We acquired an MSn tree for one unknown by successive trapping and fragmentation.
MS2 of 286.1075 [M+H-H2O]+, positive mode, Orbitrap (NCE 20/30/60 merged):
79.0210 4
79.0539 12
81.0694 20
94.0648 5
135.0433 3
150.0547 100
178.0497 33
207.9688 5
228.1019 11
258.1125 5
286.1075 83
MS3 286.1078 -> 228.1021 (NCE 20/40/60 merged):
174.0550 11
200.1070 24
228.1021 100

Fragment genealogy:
C16H16NO4+ -(C2H2O2)-> C14H14NO2+
{"formula": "C16H17NO5", "smiles": "Cc1cc2c(cc1NC(=O)C1CC=CCC1C(=O)O)OCO2"}
